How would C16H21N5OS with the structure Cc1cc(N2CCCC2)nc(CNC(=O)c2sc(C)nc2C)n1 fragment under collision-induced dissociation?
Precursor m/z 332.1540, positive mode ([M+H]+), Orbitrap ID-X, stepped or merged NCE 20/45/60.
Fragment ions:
332.1534 100 C16H22N5OS+
140.0163 49 C6H6NOS+
112.0212 27 C5H6NS+
70.0649 24 C4H8N+
176.1184 14 C10H14N3+
314.1441 8 C16H20N5S+
70.9946 7
219.1244 6 C11H15N4O+
